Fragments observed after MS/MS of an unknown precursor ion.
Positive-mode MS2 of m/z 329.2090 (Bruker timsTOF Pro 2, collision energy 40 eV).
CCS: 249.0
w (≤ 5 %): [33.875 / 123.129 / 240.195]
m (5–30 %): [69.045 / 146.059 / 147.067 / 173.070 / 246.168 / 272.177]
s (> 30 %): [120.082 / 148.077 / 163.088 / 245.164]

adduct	[M+H]+
formula	C17H24N6O
smiles	Cc1cc(C(=O)NC2CCCCC2)ccc1NCc1nnnn1C
